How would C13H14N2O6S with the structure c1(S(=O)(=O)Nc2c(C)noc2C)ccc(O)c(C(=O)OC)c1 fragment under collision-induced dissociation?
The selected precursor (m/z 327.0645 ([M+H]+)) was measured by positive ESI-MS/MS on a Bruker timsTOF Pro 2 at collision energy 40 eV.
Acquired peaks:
# BIG PEAKS (above 30% of base peak)
136.016, 151.040 [C8H7O3+]
# MID-SIZE PEAKS (5-30%)
95.050 [C6H7O+], 108.021 [C6H4O2+], 119.013 [C7H3O2+], 135.009 [C7H3O3+], 166.980 [C7H3O3S+]
# SMALL PEAKS (below 5%)
107.014 [C6H3O2+]
